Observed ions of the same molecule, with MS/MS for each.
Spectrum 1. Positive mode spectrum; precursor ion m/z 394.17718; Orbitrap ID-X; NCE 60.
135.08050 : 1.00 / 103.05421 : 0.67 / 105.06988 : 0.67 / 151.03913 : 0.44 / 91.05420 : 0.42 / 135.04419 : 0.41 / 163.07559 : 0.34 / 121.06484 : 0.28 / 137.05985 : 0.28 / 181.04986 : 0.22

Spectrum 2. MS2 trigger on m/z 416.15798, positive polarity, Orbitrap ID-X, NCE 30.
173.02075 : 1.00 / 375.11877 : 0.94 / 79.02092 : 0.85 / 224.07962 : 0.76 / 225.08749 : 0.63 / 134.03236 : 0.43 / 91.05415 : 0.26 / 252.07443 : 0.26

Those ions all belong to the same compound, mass 393.1699 from 394.17718 as [M+H]+, 393.1688 from 416.15798 as [M+Na]+.
Question: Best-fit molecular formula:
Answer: C22H23N3O4
Question: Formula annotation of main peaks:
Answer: from the [M+H]+ precursor, 151.03913 C8H7O3+, 135.08050 C9H11O+, 105.06988 C8H9+, 103.05421 C8H7+, 91.05420 C7H7+
Question: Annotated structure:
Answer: c1ccc(Cc2noc(C(C)NC(=O)c3ccc(OC)cc3OCC=C)n2)cc1
